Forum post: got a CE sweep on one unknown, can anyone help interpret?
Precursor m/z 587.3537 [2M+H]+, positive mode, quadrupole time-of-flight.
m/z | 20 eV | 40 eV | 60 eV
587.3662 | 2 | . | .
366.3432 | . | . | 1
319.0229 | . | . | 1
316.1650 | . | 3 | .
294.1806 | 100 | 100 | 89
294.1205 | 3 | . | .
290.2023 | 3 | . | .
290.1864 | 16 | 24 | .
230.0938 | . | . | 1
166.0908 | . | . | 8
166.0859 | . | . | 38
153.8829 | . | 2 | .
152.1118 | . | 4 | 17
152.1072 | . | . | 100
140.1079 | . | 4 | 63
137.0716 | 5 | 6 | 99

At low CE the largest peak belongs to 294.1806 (C15H24N3O3+); by high CE, 152.1072 (C9H14NO+) is largest.
Which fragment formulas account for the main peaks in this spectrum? 294.1806 C15H24N3O3+; 166.0859 C9H12NO2+; 152.1072 C9H14NO+; 140.1079 C8H14NO+; 137.0716 C7H9N2O+. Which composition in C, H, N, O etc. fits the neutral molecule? C15H23N3O3. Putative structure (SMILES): Cc1nn(C)c(C)c1C(=O)N1CCCC(CCC(=O)O)C1.
